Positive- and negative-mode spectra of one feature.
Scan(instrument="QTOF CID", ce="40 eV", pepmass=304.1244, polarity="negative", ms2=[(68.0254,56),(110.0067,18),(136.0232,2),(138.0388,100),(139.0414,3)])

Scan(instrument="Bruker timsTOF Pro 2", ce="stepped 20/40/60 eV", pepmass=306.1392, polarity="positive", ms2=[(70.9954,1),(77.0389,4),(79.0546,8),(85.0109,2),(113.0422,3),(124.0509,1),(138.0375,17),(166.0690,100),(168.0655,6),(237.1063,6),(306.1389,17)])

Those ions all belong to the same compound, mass 305.1317 from 304.1244 as [M-H]-, 305.1319 from 306.1392 as [M+H]+.
Which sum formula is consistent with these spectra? C14H19N5OS
Fragment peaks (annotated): from the [M+H]+ precursor, 237.1063 C12H17N2OS+; 166.0690 C9H12NS+; 138.0375 C7H8NS+
SMILES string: CC(NC(=O)CCn1cncn1)c1nc2c(s1)CCCC2
